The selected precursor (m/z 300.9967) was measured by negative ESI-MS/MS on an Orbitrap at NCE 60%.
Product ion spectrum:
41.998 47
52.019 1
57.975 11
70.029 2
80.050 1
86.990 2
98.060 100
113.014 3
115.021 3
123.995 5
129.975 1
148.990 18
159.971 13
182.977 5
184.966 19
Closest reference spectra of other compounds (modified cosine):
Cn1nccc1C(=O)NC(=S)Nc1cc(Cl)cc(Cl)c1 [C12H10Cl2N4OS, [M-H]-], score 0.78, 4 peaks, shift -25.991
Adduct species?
[M-H]-
Monoisotopic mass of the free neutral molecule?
302.0047
Molecular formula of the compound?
C12H12Cl2N2OS
Molecular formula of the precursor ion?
C12H11Cl2N2OS-
Can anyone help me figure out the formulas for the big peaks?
159.971 C6H4Cl2N-; 123.995 C6H3ClN-; 98.060 C5H8NO-; 57.975 CNS-; 41.998 CNO-
What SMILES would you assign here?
O=C(NC(=S)Nc1ccc(Cl)cc1Cl)C1CCC1
Compound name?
N-[(2,4-dichlorophenyl)carbamothioyl]cyclobutanecarboxamide
